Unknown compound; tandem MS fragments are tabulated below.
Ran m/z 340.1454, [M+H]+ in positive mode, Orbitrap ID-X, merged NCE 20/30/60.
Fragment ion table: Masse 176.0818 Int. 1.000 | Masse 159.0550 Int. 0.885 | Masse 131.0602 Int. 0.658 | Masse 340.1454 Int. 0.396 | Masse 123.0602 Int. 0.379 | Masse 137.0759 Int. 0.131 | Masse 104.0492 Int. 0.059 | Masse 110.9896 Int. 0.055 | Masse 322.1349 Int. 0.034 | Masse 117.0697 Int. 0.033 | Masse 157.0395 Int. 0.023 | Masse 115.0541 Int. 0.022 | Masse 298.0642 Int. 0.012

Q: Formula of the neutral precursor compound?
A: C19H18FN3O2
Q: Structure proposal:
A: Cc1cc(CCC(=O)NCc2nccnc2-c2ccoc2)ccc1F
